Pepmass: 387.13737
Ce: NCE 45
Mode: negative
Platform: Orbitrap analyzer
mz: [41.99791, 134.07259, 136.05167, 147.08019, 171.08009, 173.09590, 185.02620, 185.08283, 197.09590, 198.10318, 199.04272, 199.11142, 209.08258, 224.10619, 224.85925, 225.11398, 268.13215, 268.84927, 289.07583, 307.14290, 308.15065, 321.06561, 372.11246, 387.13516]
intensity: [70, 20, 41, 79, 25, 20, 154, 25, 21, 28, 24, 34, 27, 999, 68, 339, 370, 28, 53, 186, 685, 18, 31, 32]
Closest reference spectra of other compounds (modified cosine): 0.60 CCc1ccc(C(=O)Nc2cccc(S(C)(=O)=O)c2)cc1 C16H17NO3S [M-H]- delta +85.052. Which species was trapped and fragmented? [M-H]-. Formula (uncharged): C20H24N2O4S. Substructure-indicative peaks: 41.99791 = cyanate. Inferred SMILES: COc1c(C)cc(S(=O)(=O)Nc2ccc(CC(=O)NC3CC3)cc2)cc1C.
